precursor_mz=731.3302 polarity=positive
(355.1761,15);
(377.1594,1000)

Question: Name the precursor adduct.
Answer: [2M+Na]+
Question: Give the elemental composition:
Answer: C19H22N4O3
Question: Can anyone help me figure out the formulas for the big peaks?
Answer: 377.1594 C19H22N4NaO3+
Question: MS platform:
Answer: Bruker timsTOF Pro 2
Question: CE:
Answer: 20/40/60 eV combined
Question: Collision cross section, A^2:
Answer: 262.9
